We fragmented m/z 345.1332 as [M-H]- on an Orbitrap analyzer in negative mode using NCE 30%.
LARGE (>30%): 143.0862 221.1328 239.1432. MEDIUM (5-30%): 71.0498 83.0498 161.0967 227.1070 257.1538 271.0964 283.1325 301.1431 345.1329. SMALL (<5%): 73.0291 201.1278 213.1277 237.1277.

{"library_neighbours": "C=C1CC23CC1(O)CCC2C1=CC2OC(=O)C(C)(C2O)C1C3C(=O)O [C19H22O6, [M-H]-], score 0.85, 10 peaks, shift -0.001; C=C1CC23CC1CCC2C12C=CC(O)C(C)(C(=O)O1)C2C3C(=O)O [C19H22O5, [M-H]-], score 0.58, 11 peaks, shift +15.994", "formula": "C19H22O6", "neutral_losses": "CO2 (carbon dioxide) to 301.1431", "class": "Prenol lipids / Diterpenoids", "np_class": "Terpenoids; Diterpenoids", "smiles": "C=C1CC23CC1(O)CCC2C12C=CC(O)C(C)(C(=O)O1)C2C3C(=O)O", "name": "Gibberellins", "reported_from": "Prunus persica, Prunus davidiana, Prunus cerasus, Prunus avium and 21 more"}
